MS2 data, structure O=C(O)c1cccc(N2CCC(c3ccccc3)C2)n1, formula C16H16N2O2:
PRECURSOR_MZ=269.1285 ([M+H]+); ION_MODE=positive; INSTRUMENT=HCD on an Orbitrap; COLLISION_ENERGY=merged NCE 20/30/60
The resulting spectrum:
78.033 [0.02]
91.054 [0.36]
93.044 [0.02]
105.044 [0.08]
116.062 [0.04]
129.069 [0.07]
131.085 [0.43]
132.068 [0.02]
168.081 [0.02]
195.092 [0.10]
223.123 [1.00]
269.129 [0.53]
